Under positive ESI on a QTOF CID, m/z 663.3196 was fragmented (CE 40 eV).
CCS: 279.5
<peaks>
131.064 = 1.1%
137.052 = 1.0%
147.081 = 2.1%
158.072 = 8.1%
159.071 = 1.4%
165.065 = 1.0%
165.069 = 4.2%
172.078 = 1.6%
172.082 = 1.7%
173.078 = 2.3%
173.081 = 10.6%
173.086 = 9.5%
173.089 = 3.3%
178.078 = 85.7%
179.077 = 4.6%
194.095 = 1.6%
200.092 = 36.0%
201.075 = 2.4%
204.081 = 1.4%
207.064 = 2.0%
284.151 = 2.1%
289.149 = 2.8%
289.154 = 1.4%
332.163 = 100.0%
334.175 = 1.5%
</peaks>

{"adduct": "[2M+H]+", "formula": "C15H18FN7O", "rdbe": "10", "smiles": "Cc1nnnn1-c1cc(NCc2noc(C(C)(C)C)n2)ccc1F"}
